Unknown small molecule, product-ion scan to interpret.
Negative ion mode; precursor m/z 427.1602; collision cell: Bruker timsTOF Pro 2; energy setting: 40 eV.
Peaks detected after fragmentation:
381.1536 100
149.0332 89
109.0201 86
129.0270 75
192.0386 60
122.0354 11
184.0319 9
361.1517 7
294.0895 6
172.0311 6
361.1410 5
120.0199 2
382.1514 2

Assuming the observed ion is [M+HCOO]-, M is 427.1602 - 44.9982 = 382.1620 Da.
There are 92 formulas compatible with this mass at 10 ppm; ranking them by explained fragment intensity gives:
C19H25F2N2O2P -0.5 ppm, 100%
C18H21F3N4O2 +0.9 ppm, 100%
C13H19FN10O3 -1.5 ppm, 100%
C14H23N8O3P -2.8 ppm, 100%
C21H23FN4S -2.0 ppm, 99%
Tie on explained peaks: C18H21F3N4O2 vs C13H19FN10O3. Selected C18H21F3N4O2 at +0.9 ppm, RDBE 9.
Key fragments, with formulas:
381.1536 C18H20F3N4O2-, loss of formic acid from the adduct (CH2O2)
192.0386 C6H5F3N3O-, loss of C13H17NO3
149.0332 C5H4F3N2-, loss of C14H18N2O4
129.0270 C5H3F2N2-, loss of C14H19FN2O4
122.0354 C5H4N3O-, loss of C14H18F3NO3
109.0201 C5H2FN2-, loss of C14H20F2N2O4
ID: O=C(NCC(c1ccccc1)N1CCOCC1)c1cnn(CC(F)(F)F)c1  FORMULA: C18H21F3N4O2
